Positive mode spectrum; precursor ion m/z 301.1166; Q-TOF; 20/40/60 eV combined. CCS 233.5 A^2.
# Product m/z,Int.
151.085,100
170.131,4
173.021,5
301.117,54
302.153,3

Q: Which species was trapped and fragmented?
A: [M+Na]+
Q: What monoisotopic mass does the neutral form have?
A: 278.1267
Q: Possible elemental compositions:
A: C14H18N2O4 (+2.6 ppm), C12H23O5P (-3.3 ppm), C8H19N6O3P (+6.3 ppm), C9H18F4N2O3 (+7.3 ppm); 20 CHNOPSFCl formulas within 10 ppm
Q: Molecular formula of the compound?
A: C14H18N2O4
Q: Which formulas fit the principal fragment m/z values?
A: 173.021 C8H6NaO3+; 151.085 C6H12N2NaO+
Q: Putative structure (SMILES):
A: CNC(=O)C1CCCN1C(=O)c1cc(OC)ccc1O
